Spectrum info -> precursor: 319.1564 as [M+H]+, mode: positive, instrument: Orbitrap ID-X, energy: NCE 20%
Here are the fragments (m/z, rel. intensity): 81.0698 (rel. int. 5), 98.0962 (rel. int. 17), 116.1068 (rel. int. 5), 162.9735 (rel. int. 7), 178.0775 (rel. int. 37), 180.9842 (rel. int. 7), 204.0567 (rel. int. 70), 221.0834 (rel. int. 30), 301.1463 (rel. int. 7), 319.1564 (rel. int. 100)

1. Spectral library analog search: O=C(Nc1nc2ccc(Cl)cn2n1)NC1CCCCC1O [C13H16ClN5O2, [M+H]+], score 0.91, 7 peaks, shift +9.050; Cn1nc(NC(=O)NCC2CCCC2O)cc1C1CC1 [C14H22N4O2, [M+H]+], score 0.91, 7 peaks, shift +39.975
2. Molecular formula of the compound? C16H19FN4O2
3. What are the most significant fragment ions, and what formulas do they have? 301.1463 C16H18FN4O+; 221.0834 C10H10FN4O+; 204.0567 C10H7FN3O+; 178.0775 C9H9FN3+; 98.0962 C6H12N+
4. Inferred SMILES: O=C(Nc1cnn(-c2ccccc2F)c1)NC1CCC(O)CC1
